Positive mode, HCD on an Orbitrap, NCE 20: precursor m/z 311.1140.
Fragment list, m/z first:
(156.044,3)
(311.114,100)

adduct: [M+H]+
candidate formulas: C16H14N4O3 (+0.4 ppm), C16H22O2S2 (+1.9 ppm), C10H20Cl2N6O (-2.7 ppm), C10H15N8O2P (+3.8 ppm), C11H14F4N4O2 (+4.6 ppm); 24 CHNOPSFCl formulas within 5 ppm
formula: C16H14N4O3
fragments: 156.044 C10H6NO+
smiles: O=C1NC(=O)N2CCN(C(=O)c3ccnc4ccccc34)CC12
